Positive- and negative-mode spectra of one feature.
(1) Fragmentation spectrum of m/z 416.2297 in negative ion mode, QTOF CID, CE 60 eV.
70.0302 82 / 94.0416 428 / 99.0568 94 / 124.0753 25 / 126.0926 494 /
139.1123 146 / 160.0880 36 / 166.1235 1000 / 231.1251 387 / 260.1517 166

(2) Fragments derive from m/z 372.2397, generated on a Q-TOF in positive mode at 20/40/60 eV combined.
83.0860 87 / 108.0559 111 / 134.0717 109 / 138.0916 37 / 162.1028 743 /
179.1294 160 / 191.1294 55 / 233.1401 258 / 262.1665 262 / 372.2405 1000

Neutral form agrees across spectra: 371.2315 from 416.2297 as [M+HCOO]-, 371.2324 from 372.2397 as [M+H]+.
From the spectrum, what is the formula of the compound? C20H29N5O2. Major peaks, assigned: from the [M+H]+ precursor, 262.1665 C13H20N5O+; 233.1401 C12H17N4O+; 179.1294 C9H15N4+; 162.1028 C9H12N3+; 108.0559 C5H6N3+. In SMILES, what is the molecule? C1(NC(=O)C2CN(C(=O)C3CCCCC3)C2)CCCN(c2cccnn2)C1.
